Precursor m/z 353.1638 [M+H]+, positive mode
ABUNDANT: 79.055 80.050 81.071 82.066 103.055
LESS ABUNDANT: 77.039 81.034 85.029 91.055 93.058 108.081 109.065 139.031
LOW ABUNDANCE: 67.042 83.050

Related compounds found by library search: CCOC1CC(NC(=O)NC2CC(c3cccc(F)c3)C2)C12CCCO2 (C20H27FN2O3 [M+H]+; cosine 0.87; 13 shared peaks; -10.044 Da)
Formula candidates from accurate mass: C16H24N4O3S (-1.1 ppm), C18H25ClN2O3 (+3.3 ppm), C13H22F6N2O2 (-5.7 ppm), C12H25F4N2O3P (+7.5 ppm), C15H25FO8 (+9.0 ppm); 59 CHNOPSFCl formulas within 10 ppm
What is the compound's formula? C18H25ClN2O3
Note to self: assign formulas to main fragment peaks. 82.066 C5H8N+, 81.071 C6H9+, 80.050 C5H6N+
Key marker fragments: 91.055 = benzyl/tropylium; 77.039 = phenyl
Proposed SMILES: CCOC1CC(NC(=O)NCCc2cccc(Cl)c2)C12CCCO2
Instrument: Bruker timsTOF Pro 2
Collision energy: 60 eV
Collision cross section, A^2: 178.8
